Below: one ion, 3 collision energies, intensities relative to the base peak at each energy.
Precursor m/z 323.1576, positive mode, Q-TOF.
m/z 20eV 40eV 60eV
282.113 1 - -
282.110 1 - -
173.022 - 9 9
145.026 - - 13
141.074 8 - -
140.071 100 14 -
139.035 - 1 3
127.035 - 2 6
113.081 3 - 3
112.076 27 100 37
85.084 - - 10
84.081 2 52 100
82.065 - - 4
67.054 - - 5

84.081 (C5H10N+) becomes the base peak at high energy, while 140.071 (C7H10NO2+) holds that role at low energy.
adduct: [M+H]+
fragments: 140.071 C7H10NO2+; 112.076 C6H10NO+; 84.081 C5H10N+
formula: C17H20F2N2O2
smiles: N1(CC(=O)NCC2(c3ccc(F)cc3F)CC2)CCCCC1=O
